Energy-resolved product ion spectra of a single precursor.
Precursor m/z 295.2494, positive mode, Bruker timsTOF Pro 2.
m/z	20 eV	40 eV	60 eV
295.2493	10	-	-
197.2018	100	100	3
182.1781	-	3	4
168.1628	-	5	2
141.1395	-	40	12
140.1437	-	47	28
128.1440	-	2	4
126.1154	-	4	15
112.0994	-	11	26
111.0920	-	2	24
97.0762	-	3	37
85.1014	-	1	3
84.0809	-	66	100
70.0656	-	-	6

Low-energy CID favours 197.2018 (C12H25N2+), whereas high-energy CID favours 84.0809 (C5H10N+).
1. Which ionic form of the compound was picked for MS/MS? [M+H]+
2. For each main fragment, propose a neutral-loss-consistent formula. 197.2018 C12H25N2+, 141.1395 C8H17N2+, 140.1437 C9H18N+, 126.1154 C7H14N2+, 112.0994 C6H12N2+, 111.0920 C6H11N2+, 97.0762 C5H9N2+, 84.0809 C5H10N+
3. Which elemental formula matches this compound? C16H30N4O
4. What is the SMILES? CCc1nnc(C(C)N2CCN(CCC(C)(C)C)CC2)o1
5. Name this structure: 1-(3,3-dimethylbutyl)-4-[1-(5-ethyl-1,3,4-oxadiazol-2-yl)ethyl]piperazine
